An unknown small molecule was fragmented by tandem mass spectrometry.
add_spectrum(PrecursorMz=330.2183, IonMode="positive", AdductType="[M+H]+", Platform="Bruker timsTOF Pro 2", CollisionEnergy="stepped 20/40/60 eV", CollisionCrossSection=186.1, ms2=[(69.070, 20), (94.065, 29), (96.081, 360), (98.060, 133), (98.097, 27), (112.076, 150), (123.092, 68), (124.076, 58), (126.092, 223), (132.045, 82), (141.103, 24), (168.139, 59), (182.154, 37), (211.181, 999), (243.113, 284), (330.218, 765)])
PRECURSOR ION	C19H28N3O2+
FORMULA	C19H27N3O2
SMILES	CC(C)C(C)NC(=O)C1CCN(Cc2nc3ccccc3o2)CC1
